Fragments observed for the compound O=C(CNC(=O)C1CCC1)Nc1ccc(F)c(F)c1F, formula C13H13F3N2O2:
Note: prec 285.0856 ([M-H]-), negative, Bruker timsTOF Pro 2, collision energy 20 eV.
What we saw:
285.086 47
265.080 51
237.048 6
203.044 3
154.011 100
146.023 40
138.056 13
110.025 4
